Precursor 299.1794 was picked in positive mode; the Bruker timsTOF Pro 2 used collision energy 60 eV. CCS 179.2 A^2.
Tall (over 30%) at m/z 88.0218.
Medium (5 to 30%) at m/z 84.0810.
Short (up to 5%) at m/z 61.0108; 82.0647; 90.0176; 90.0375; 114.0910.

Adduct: [M+H]+
Neutral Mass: 298.1715
Formula: C15H26N2O2S
Rdbe: 4
Smiles: N1(C(=O)C2CSCN2)CCC(OCC2CCCC2)CC1
Name: 4-(cyclopentylmethoxy)-1-(1,3-thiazolidine-4-carbonyl)piperidine
